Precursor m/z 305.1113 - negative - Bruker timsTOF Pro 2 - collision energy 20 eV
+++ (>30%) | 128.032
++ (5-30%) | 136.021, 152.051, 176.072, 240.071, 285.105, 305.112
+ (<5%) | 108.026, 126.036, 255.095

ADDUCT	[M-H]-
NEUTRAL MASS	306.1180
PRECURSOR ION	C16H15F2N2O2-
FRAGMENTS	285.105 C16H14FN2O2-; 240.071 C14H9FN2O-; 128.032 C6H4F2N-
NEUTRAL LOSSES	FH (hydrogen fluoride) to 285.105
FORMULA	C16H16F2N2O2
RDBE	9
GROUPS	amide; alcohol; aniline nitrogen; benzene ring; aryl fluoride
SMILES	O=C(CN(CCO)c1ccccc1)Nc1ccc(F)cc1F
